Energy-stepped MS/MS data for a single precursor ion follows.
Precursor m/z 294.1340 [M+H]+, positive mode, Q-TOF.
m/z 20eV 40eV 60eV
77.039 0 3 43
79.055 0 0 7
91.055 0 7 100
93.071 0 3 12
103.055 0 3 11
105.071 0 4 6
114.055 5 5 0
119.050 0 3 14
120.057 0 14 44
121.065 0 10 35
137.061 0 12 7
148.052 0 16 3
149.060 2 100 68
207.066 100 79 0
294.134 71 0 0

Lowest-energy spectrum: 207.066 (C11H11O4+) on top. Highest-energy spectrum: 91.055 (C7H7+) on top.
{"formula": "C15H19NO5", "name": "2-[2,6-dimethyl-4-(morpholine-4-carbonyl)phenoxy]acetic acid", "smiles": "O=C(O)COc1c(C)cc(C(=O)N2CCOCC2)cc1C"}
